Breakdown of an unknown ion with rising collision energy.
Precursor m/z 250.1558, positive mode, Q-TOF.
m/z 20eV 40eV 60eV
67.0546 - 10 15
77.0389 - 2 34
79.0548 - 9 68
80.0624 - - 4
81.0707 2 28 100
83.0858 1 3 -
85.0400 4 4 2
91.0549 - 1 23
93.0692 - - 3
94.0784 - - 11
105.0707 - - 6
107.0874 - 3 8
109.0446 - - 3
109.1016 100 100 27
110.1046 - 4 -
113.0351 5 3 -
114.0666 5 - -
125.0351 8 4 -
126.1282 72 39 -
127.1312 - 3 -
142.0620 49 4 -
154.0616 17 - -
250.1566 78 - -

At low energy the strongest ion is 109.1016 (C8H13+), but at high energy 81.0707 (C6H9+) outgrows it.
How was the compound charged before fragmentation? [M+H]+. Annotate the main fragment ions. 154.0616 C6H8N3O2+, 142.0620 C5H8N3O2+, 126.1282 C8H16N+, 109.1016 C8H13+, 94.0784 C7H10+, 91.0549 C7H7+, 81.0707 C6H9+, 79.0548 C6H7+. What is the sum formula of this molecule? C13H19N3O2. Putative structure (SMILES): Cc1nocc1NC(=O)NC1CC12CCCCC2.
